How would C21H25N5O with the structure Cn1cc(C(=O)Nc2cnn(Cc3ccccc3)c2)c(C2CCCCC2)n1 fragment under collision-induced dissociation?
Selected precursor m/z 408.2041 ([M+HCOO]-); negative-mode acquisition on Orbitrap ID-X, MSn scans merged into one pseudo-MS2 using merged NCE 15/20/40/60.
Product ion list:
strong (>30%): 44.998 271.144 362.198 [C21H24N5O-]
medium (5-30%): 108.020 [C4H2N3O-] 270.136 [C14H16N5O-]
weak (<5%): 41.998 [CNO-] 81.033 [C3H3N3-] 107.012 [C4HN3O-] 216.089 [C10H10N5O-] 228.089 [C11H10N5O-] 230.105 [C11H12N5O-] 242.105 [C12H12N5O-]
